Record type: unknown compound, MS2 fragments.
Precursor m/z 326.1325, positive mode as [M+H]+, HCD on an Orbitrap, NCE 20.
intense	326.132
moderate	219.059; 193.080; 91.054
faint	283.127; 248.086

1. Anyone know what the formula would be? C18H19N3OS
2. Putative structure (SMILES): CC(C)c1nc(-n2cccc2)sc1C(=O)NCc1ccccc1
3. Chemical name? N-BENZYL-4-(PROPAN-2-YL)-2-(1H-PYRROL-1-YL)-1,3-THIAZOLE-5-CARBOXAMIDE
